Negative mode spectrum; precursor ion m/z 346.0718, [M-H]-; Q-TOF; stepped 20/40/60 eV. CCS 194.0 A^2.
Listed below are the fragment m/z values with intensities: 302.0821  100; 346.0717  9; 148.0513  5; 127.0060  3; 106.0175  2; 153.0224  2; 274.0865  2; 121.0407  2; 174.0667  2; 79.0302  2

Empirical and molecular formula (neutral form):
C15H14ClN5O3
Please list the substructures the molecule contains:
carboxylic acid, amide, pyridine, piperazine, aryl chloride
Proposed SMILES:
O=C(O)c1cnc(C(=O)N2CCN(c3ccc(Cl)cn3)CC2)cn1
